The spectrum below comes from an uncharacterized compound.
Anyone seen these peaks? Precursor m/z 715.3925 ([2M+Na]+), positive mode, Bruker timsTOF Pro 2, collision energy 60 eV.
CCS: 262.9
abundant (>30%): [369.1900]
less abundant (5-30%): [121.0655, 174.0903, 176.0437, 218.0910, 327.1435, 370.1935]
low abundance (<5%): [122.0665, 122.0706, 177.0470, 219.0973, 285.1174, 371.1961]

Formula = C18H26N4O3
Smiles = COc1ccc(CN(C)C(=O)NCCCc2nc(C(C)C)no2)cc1
